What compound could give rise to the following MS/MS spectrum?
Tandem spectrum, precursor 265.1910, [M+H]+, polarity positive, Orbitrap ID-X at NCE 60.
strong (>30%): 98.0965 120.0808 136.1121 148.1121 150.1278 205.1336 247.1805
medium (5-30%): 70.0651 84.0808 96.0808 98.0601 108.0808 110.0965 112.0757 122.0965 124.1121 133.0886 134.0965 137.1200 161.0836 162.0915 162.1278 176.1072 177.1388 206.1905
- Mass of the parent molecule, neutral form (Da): 264.1838
- Assign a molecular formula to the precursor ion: C15H25N2O2+
- What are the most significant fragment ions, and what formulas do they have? 205.1336 C12H17N2O+, 148.1121 C10H14N+, 136.1121 C9H14N+
- Molecular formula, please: C15H24N2O2
- Sum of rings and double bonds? 5
- What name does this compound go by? Oxymatrine
- Enter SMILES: O=C1CCCC2C3CCC[N+]4([O-])CCCC(CN12)C34
- What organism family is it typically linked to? Fabaceae
